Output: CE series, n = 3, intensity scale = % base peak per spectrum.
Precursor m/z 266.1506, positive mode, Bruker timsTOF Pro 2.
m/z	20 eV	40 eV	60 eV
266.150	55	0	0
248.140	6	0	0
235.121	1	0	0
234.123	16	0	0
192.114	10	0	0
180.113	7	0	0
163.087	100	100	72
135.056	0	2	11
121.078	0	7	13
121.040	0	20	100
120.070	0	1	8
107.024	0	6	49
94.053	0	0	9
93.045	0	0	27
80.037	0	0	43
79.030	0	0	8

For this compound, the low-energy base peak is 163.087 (C9H11N2O+) and the high-energy base peak is 121.040 (C6H5N2O+).
- Precursor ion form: [M+H]+
- Give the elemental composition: C13H19N3O3
- Best-matching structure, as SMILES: COC(=O)CCNC(=O)c1cn2c(n1)CCC(C)C2
